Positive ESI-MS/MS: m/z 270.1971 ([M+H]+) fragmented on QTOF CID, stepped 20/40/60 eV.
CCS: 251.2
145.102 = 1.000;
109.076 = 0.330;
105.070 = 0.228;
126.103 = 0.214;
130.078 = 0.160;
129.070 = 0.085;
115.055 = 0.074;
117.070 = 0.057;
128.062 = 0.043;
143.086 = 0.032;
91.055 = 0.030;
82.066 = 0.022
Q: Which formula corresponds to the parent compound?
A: C17H23N3
Q: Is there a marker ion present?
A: 91.055 = benzyl/tropylium
Q: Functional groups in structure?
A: secondary amine; benzene ring; pyrazole
Q: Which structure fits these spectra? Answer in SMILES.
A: c1(C)n[nH]c(C)c1CNC1CCCc2ccc(C)cc21
